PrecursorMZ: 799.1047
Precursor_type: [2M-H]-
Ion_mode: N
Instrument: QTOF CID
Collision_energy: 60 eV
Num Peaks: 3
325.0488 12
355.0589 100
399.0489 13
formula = C16H17FN2O5S2
smiles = c1(NS(=O)(=O)c2cc(C(=O)O)sc2C)cc(F)cc(N2CCOCC2)c1
name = 4-{[3-fluoro-5-(morpholin-4-yl)phenyl]sulfamoyl}-5-methylthiophene-2-carboxylic acid
